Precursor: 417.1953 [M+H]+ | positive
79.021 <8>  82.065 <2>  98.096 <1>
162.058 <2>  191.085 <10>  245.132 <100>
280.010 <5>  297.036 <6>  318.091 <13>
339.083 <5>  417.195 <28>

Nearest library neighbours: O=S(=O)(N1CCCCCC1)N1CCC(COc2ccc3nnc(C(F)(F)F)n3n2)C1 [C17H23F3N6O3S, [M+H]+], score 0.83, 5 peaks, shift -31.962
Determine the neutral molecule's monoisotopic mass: 416.1882
Neutral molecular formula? C21H28N4O3S
Peak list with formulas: 318.091 C15H16N3O3S+, 245.132 C11H21N2O2S+, 191.085 C7H15N2O2S+
Structure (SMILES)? O=S(=O)(N1CCCCCC1)N1CCC(COc2ccc(-c3ccccc3)nn2)C1
Which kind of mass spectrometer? Orbitrap ID-X
Energy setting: NCE 20
